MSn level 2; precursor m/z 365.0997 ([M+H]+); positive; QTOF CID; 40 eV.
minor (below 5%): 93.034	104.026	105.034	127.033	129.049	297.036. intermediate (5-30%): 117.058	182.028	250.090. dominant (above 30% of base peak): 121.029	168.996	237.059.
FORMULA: C17H20N2O3S2
SMILES: Cc1csc(N(C)C(=O)c2ccc(S(=O)(=O)C3CCCC3)cc2)n1
